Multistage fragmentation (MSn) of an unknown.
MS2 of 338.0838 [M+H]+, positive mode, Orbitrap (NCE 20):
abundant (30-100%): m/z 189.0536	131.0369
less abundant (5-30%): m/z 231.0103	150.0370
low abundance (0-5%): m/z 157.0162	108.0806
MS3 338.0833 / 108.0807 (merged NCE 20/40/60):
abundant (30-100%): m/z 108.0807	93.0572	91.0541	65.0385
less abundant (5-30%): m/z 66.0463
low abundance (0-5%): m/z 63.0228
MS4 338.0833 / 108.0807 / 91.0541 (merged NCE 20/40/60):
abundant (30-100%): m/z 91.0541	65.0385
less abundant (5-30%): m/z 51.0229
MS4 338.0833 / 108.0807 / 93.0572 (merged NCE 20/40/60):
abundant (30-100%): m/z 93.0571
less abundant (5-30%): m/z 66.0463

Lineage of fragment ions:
C14H17ClN5OS+, minus C7H7ClN4OS gives C7H10N+, minus H3N gives C7H7+
C14H17ClN5OS+, minus C7H7ClN4OS gives C7H10N+, minus CH3 gives C6H7N+
Best-fit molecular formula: C14H16ClN5OS
What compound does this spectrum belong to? 2-[(4-chloro-1,3-dimethyl-1H-pyrazol-5-yl)carbonyl]-N-(4-methylphenyl)hydrazinecarbothioamide
Translate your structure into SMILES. Cc1ccc(NC(=S)NNC(=O)c2c(Cl)c(C)nn2C)cc1
